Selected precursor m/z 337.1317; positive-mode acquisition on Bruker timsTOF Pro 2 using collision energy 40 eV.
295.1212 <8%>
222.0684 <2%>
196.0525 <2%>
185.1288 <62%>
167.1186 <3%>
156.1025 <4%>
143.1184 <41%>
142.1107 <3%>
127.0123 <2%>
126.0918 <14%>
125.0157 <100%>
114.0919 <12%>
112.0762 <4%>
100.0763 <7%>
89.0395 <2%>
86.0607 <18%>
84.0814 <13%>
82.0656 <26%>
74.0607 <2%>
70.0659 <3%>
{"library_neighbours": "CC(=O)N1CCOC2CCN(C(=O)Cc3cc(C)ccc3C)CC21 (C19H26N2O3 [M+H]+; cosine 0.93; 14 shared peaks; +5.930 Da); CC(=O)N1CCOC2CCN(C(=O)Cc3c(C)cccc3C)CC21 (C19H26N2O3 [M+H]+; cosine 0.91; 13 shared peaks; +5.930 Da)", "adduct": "[M+H]+", "candidate_formulas": "C17H21ClN2O3 (+1.1 ppm), C14H25Cl2F3O (+2.9 ppm), C15H26ClO4P (-3.9 ppm), C10H23F3N4OS2 (-6.3 ppm), C18H24O2S2 (+7.9 ppm); 65 CHNOPSFCl formulas within 10 ppm", "formula": "C17H21ClN2O3", "fragments": "185.1288 C9H17N2O2+, 143.1184 C7H15N2O+, 125.0157 C7H6Cl+", "smiles": "CC(=O)N1CCOC2CCN(C(=O)Cc3ccccc3Cl)CC21"}
